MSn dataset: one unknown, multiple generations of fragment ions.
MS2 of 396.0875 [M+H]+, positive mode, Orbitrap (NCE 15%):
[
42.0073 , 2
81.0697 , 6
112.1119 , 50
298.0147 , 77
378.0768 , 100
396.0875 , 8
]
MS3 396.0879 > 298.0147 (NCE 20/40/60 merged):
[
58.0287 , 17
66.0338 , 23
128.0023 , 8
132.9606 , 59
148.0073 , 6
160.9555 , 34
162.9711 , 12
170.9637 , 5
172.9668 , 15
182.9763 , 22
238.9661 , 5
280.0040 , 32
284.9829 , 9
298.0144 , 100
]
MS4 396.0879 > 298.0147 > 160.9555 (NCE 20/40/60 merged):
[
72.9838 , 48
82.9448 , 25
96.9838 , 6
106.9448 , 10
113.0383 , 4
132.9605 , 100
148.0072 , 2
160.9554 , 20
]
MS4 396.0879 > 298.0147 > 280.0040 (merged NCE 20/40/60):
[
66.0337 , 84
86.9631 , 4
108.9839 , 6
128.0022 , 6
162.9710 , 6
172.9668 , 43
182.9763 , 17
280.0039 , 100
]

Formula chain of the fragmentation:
C18H20Cl2N3O3+ -(C6H10O)-> C12H10Cl2N3O2+ -(C6H7N3O)-> C6H3Cl2O+
C18H20Cl2N3O3+ -(C6H10O)-> C12H10Cl2N3O2+ -(H2O)-> C12H8Cl2N3O+
Formula: C18H19Cl2N3O3
Smiles: C(N(C)C(=O)c1ccc(Oc2cccc(Cl)c2Cl)nn1)C1(O)CCCC1
